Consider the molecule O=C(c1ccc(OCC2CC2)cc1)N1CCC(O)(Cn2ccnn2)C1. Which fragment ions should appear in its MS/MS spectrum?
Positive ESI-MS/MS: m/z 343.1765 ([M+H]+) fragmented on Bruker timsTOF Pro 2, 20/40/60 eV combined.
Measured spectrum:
Peak	m/z	Abundance (%)	ion
1	343.1765	4	C18H23N4O3+
2	175.0759	63	C11H11O2+
3	121.0288	100	C7H5O2+
4	93.0340	10	C6H5O+
CCS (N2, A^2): 187.9
